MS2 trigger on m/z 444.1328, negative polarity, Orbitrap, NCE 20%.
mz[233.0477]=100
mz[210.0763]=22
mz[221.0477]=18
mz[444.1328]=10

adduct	[M-H]-
formula	C22H24ClN3O5
smiles	COc1cc(C(=O)N2CCC3(CC2)NC(=O)c2ccc(Cl)cc2N3)cc(OC)c1OC
name	7'-CHLORO-1-(3,4,5-TRIMETHOXYBENZOYL)-3',4'-DIHYDRO-1'H-SPIRO[PIPERIDINE-4,2'-QUINAZOLIN]-4'-ONE
